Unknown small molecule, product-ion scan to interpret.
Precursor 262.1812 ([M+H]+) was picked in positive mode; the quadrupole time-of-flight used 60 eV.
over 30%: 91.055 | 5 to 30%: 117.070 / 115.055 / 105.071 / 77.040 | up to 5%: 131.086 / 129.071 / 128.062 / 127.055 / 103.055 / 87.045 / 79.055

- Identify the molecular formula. C16H23NO2
- Translate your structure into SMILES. CC1(c2ccccc2)CCCN(CCCC(=O)O)C1
